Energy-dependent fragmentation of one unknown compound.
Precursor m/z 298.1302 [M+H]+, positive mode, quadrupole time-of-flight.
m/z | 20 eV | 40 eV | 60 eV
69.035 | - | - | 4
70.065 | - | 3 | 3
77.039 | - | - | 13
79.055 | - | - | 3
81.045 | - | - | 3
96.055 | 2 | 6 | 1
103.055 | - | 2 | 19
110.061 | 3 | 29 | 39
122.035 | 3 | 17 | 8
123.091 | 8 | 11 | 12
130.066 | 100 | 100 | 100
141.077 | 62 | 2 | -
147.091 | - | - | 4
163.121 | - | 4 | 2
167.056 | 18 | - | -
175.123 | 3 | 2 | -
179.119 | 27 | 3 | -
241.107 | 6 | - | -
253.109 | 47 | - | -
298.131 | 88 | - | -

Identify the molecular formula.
C15H15N5O2
Enter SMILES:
NC(=O)Cn1cc(NC(=O)Cc2c[nH]c3ccccc23)cn1
What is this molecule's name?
N-[1-(carbamoylmethyl)-1H-pyrazol-4-yl]-2-(1H-indol-3-yl)acetamide
